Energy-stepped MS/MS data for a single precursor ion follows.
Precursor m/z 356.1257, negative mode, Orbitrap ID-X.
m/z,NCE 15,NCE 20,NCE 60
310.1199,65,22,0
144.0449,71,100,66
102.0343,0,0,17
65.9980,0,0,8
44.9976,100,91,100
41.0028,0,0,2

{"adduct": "[M+HCOO]-", "fragments": "310.1199 C17H16N3O3-; 144.0449 C9H6NO-; 102.0343 C7H4N-", "formula": "C17H17N3O3", "smiles": "Cc1noc(C)c1CC(=O)NCc1cc(-c2ccccc2)on1"}
